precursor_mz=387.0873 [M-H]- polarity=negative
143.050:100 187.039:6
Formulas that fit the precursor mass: C23H16O6 (-0.3 ppm), C16H13F5N4O2 (-3.3 ppm), C15H21Cl2F3N2O2 (+3.5 ppm), C12H18F2N2O10 (+4.2 ppm); 86 CHNOPSFCl formulas within 5 ppm. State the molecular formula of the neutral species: C23H16O6. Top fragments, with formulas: 187.039 C11H7O3-; 143.050 C10H7O-. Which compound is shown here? Pamoic acid. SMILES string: O=C(O)c1cc2ccccc2c(Cc2c(O)c(C(=O)O)cc3ccccc23)c1O. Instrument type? Orbitrap ID-X. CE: NCE 60%.
